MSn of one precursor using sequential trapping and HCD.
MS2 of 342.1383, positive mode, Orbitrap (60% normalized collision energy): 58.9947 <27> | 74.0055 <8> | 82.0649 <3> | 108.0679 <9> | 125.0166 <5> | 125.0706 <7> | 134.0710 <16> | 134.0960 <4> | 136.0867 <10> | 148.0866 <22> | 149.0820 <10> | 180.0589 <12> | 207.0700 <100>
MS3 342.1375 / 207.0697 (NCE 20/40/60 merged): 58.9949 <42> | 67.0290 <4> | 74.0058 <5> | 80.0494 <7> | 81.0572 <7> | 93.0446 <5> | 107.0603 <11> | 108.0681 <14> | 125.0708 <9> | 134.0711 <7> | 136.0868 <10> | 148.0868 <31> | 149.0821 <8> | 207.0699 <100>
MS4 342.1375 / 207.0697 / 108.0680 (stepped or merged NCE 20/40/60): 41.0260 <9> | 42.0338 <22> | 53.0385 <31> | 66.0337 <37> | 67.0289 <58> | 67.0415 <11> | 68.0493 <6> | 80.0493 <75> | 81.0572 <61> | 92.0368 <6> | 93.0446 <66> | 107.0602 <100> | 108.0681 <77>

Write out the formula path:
C17H20N5OS+, minus C8H9NO gives C9H11N4S+
adduct: [M+H]+
formula: C17H19N5OS
smiles: Cc1ccc(NC(=O)C(C)Sc2nc3nc(C)cc(C)n3n2)cc1
